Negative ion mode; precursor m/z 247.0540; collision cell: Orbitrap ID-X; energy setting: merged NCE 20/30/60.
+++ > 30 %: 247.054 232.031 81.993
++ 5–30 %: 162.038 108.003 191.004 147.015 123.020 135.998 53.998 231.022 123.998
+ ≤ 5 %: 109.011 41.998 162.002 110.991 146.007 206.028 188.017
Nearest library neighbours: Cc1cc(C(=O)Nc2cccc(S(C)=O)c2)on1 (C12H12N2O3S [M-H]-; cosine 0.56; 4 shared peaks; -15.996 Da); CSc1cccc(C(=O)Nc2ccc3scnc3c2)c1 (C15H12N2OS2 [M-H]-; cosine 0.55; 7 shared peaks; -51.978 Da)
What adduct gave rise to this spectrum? [M-H]-
Write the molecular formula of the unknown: C12H12N2O2S
Which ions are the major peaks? 232.031 C11H8N2O2S-; 123.020 C5H3N2O2-; 108.003 C6H4S-
Which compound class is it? Organooxygen compounds / Carbonyl compounds
Best-matching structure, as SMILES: CSc1ccc(C(=O)c2[nH]c(=O)[nH]c2C)cc1
Title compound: Enoximone
